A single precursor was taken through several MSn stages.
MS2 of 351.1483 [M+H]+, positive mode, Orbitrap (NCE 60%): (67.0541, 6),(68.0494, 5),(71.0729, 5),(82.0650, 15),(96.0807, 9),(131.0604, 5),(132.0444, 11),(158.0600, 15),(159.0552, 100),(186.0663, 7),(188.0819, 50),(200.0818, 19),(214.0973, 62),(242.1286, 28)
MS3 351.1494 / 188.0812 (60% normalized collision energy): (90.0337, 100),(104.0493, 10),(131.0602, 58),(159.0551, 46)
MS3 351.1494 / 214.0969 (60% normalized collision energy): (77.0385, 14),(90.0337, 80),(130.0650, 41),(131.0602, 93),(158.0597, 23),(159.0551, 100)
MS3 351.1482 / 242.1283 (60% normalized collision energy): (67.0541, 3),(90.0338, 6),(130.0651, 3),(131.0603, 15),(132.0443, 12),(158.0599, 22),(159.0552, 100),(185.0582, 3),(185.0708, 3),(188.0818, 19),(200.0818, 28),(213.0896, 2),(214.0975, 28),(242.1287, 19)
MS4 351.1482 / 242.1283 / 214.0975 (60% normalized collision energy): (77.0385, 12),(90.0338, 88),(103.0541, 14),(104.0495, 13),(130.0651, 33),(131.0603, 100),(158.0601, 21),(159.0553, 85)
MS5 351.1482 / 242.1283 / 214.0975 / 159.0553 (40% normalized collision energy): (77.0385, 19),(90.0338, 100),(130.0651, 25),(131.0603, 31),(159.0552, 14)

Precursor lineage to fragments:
C16H23N4O3S+, minus C6H13NO2S gives C10H10N3O+
C16H23N4O3S+, minus C4H11NO2S gives C12H12N3O+
C16H23N4O3S+, minus C2H7NO2S gives C14H16N3O+, minus C2H4 gives C12H12N3O+, minus C3H5N gives C9H7N2O+
Q: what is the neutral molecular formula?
C16H22N4O3S
Structure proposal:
CN(C1CCCN(c2nc3ccccc3c(=O)n2C)C1)S(C)(=O)=O
